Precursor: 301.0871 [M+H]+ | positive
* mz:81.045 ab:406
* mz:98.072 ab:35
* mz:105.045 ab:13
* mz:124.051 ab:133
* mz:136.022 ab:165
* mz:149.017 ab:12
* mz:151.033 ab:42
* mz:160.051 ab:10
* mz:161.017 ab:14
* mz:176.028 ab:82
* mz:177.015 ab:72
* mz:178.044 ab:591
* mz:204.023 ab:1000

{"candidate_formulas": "C13H12N6OS (+1.6 ppm), C11H22FO2PS2 (+5.1 ppm), C14H13N4O2P (+7.4 ppm), C15H21ClS2 (+8.3 ppm); 56 CHNOPSFCl formulas within 10 ppm", "formula": "C13H12N6OS", "fragments": "204.023 C9H6N3OS+, 178.044 C8H8N3S+, 176.028 C8H6N3S+, 124.051 C5H6N3O+, 98.072 C4H8N3+, 81.045 C4H5N2+", "smiles": "c1cnc(CNC(=O)Nc2nc(-c3cccnc3)cs2)[nH]1", "instrument": "Bruker timsTOF Pro 2", "collision_energy": "40 eV", "ccs": "173.3"}
